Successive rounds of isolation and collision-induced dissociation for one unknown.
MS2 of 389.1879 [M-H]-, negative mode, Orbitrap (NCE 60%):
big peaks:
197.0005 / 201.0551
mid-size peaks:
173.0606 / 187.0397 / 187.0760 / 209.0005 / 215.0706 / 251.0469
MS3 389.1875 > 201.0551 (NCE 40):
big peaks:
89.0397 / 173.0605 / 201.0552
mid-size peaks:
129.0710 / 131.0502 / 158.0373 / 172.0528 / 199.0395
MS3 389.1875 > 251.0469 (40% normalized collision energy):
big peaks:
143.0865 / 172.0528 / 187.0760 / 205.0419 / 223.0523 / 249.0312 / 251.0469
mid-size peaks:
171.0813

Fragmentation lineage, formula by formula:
C23H30ClO3- -(C11H21Cl)-> C12H9O3-
C23H30ClO3- -(C10H18)-> C13H12ClO3-
FORMULA: C23H31ClO3
SMILES: CC(C)=CCCC(C)=CCCC(C)=CCc1c(O)c(Cl)c(C)c(C=O)c1O
NAME: Ilicicolin A
